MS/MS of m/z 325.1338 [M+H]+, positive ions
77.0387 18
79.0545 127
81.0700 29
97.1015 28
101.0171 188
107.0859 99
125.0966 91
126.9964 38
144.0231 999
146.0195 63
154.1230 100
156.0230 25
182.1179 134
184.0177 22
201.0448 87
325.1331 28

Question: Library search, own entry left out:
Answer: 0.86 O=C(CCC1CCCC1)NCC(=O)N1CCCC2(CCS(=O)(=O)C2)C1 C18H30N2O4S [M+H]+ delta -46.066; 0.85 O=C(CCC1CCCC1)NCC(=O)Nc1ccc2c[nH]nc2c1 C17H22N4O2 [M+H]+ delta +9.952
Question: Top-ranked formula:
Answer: C14H20N4O3S
Question: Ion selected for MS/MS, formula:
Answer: C14H21N4O3S+
Question: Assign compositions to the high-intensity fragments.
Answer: 182.1179 C10H16NO2+, 154.1230 C9H16NO+, 144.0231 C4H6N3OS+, 126.9964 C4H3N2OS+, 125.0966 C8H13O+, 107.0859 C8H11+, 101.0171 C3H5N2S+, 79.0545 C6H7+
Question: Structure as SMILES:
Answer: NC(=O)c1cnc(NC(=O)CNC(=O)CCC2CCCC2)s1
Question: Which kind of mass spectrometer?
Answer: Bruker timsTOF Pro 2
Question: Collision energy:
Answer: stepped 20/40/60 eV
Question: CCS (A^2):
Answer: 182.4
